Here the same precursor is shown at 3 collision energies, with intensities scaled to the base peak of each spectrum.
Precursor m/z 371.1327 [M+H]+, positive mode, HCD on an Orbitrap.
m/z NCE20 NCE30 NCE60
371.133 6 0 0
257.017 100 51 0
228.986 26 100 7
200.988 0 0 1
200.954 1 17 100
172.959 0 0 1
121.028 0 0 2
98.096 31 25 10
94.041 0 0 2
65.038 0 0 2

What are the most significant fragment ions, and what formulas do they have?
257.017 C11H14BrO2+, 228.986 C9H10BrO2+, 98.096 C6H12N+
Identify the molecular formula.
C17H27BrN2O2
Proposed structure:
O(CC)c1c(Br)cc(CNCC2CCNCC2)cc1OCC
